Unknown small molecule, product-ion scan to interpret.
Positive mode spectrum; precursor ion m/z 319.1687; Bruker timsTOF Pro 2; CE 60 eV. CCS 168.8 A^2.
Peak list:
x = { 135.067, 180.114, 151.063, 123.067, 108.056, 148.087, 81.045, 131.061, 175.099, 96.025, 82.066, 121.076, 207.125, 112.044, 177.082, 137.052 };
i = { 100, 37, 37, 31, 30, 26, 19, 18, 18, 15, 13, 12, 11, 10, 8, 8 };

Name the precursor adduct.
[M+H]+
Major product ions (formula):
180.114 C9H14N3O+, 151.063 C6H7N4O+, 148.087 C8H10N3+, 131.061 C8H7N2+, 108.056 C5H6N3+, 96.025 C5H3FN+, 82.066 C5H8N+, 81.045 C4H5N2+
Proposed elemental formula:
C15H19FN6O
Structural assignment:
c1ccnc(NCC2CC(OC)CN2c2cc(N)ncn2)c1F
